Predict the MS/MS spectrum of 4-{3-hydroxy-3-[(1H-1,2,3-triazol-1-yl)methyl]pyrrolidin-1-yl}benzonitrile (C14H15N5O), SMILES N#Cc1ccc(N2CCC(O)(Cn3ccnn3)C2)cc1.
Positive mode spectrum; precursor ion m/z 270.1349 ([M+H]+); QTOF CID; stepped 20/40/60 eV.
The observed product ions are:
270.136 , 190 = C14H16N5O+; 201.103 , 312 = C12H13N2O+; 183.093 , 470 = C12H11N2+; 171.093 , 48 = C11H11N2+; 168.069 , 56 = C11H8N2+; 157.077 , 49 = C10H9N2+; 155.061 , 36 = C10H7N2+; 131.061 , 999 = C8H7N2+; 129.045 , 95 = C8H5N2+; 104.050 , 80 = C7H6N+; 102.034 , 142 = C7H4N+; 70.040 , 50 = C2H4N3+
